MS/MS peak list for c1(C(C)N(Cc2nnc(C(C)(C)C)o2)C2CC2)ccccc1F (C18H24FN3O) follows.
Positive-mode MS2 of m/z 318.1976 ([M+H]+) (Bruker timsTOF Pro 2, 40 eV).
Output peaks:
# over 30%
103.054 [C8H7+], 123.061 [C8H8F+], 127.087 [C6H11N2O+]
# 5 to 30%
70.065 [C4H8N+], 77.039 [C6H5+]
# up to 5%
71.024 [C2H3N2O+], 196.145 [C10H18N3O+]
CCS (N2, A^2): 176.0
